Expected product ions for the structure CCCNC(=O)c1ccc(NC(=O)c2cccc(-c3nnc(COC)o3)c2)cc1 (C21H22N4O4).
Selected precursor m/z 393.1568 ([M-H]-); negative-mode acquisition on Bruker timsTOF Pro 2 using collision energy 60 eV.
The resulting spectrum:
strong (>30%): 102.0353 118.0306
medium (5-30%): 203.0832
weak (<5%): 92.0508 306.1280
Collision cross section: 212.3
